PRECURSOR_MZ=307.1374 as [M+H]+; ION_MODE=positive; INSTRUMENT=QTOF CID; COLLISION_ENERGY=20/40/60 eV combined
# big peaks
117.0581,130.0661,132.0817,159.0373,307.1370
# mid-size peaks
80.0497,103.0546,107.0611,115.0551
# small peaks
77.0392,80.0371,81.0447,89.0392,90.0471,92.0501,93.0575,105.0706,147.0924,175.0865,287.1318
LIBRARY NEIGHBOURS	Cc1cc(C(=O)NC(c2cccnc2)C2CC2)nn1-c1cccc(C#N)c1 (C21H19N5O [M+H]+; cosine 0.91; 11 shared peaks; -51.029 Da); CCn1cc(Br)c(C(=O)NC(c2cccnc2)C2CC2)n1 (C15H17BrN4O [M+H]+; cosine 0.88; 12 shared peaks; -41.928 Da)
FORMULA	C15H16F2N4O
FRAGMENTS	159.0373 C6H5F2N2O+; 103.0546 C8H7+; 80.0497 C5H6N+
SMILES	Cn1nc(C(=O)NC(c2cccnc2)C2CC2)cc1C(F)F
